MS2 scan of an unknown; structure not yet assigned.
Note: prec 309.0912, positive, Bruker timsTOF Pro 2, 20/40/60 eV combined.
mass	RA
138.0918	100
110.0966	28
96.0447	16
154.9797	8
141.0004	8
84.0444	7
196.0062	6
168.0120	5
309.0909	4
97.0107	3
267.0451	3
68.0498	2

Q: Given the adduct [M+H]+, what is the neutral mass? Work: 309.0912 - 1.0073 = 308.0839 Da.
Of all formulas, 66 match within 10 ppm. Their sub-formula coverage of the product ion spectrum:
C13H14FN4O2P +0.3 ppm, 91%
C11H17FN2O5S -1.0 ppm, 97%
C14H16N2O4S +2.7 ppm, 100%
C12H18F2N2OS2 +3.4 ppm, 93%
C9H17ClN6O2S +5.5 ppm, 99%
Formula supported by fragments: C14H16N2O4S, +2.7 ppm, RDBE 8.
Annotated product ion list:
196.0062 C8H6NO3S+, loss of C6H11NO
154.9797 C6H3O3S+, loss of C8H14N2O
141.0004 C6H5O2S+, loss of C8H12N2O2
138.0918 C8H12NO+, loss of C6H5NO3S
110.0966 C7H12N+, loss of C7H5NO4S
96.0447 C5H6NO+, loss of C9H11NO3S
84.0444 C4H6NO+, loss of C10H11NO3S
Pieces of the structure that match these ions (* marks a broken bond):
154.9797 *C(=O)c1ccc(C(=O)O)s1
141.0004 *C(=O)c1ccc(C(*)=O)s1
138.0918 *C1CC(=O)N(C2CC2C)C1
96.0447 *C(=O)N(*)C1CC1C
All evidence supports C14H16N2O4S with the connectivity C1(=O)CC(NC(=O)c2ccc(C(=O)O)s2)CN1C1CC1C.
